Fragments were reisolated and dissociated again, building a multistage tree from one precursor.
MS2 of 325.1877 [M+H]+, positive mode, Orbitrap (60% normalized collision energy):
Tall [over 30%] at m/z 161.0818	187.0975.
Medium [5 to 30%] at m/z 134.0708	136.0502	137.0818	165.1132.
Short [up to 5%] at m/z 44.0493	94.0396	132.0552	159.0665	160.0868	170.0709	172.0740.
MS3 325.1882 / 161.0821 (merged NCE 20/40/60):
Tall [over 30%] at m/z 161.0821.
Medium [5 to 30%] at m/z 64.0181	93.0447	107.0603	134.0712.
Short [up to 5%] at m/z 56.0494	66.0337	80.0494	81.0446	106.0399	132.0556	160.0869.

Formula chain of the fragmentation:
C16H21N8+, minus C8H12N4 gives C8H9N4+
{"formula": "C16H20N8", "smiles": "CCNc1nccc(N2CCN(c3nccn4nccc34)CC2)n1", "name": "N-ethyl-4-(4-{pyrazolo[1,5-a]pyrazin-4-yl}piperazin-1-yl)pyrimidin-2-amine"}
